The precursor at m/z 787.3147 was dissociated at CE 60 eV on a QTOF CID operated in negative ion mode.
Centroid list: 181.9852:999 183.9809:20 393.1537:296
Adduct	[2M-H]-
Formula	C17H26N6OS2
Precursor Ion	C34H51N12O2S4-
Fragments	393.1537 C17H25N6OS2-, 181.9852 C6H4N3S2-
Rdbe	8
Smiles	O=C(NCC(C(C)C)N1CCN(C)CC1)Nc1nnc(-c2ccsc2)s1
Name	1-[3-methyl-2-(4-methylpiperazin-1-yl)butyl]-3-[5-(thiophen-3-yl)-1,3,4-thiadiazol-2-yl]urea
